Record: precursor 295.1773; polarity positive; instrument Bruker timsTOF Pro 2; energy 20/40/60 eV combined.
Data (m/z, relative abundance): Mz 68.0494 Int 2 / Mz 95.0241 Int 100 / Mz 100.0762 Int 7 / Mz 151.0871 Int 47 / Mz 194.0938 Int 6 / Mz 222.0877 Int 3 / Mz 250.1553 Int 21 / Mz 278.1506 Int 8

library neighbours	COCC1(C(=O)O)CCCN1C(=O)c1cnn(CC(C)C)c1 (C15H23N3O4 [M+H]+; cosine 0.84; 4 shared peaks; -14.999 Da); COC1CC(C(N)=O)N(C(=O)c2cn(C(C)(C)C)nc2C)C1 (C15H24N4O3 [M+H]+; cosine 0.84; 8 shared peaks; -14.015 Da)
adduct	[M+H]+
formula	C14H22N4O3
smiles	C(N)(=O)C1CC(OC)CN1C(=O)c1cnn(C(C)(C)C)c1
